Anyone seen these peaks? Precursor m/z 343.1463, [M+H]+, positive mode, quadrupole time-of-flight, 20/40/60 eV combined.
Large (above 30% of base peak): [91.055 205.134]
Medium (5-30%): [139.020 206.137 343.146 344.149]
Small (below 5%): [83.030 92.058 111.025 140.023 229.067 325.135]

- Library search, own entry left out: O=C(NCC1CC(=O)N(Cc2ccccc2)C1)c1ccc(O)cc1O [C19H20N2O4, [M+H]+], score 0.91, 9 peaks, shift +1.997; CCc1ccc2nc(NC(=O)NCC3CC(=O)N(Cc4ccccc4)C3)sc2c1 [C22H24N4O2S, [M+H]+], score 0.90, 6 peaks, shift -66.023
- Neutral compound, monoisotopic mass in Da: 342.1380
- Formulas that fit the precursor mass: C11H21ClF2N6O2 (+2.2 ppm), C19H19FN2O3 (+3.1 ppm), C14H28ClFN2S2 (+6.9 ppm), C12H16F2N8O2 (+7.6 ppm), C16H20F6O (-8.2 ppm); 64 CHNOPSFCl formulas within 10 ppm
- Chemical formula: C19H19FN2O3
- What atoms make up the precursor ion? C19H20FN2O3+
- Label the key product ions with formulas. 205.134 C12H17N2O+; 139.020 C7H4FO2+
- Structure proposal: O=C(NCC1CC(=O)N(Cc2ccccc2)C1)c1ccc(F)cc1O
